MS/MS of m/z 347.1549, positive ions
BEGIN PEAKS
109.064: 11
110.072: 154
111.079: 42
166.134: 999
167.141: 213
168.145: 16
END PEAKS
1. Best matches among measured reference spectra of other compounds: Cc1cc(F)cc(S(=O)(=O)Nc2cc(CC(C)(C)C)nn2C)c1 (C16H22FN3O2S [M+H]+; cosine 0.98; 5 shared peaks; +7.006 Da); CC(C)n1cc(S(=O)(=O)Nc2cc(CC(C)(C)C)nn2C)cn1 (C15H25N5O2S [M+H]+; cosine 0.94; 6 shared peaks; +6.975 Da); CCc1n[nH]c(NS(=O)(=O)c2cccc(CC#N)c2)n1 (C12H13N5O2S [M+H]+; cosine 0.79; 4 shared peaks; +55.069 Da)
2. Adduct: [M+H]+
3. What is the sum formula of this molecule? C17H22N4O2S
4. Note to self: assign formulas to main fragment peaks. 166.134 C9H16N3+; 110.072 C5H8N3+
5. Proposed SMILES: Cc1ccc(C#N)cc1S(=O)(=O)Nc1cc(CC(C)(C)C)nn1C
6. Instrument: Bruker timsTOF Pro 2
7. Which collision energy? 40 eV
8. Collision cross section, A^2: 182.9
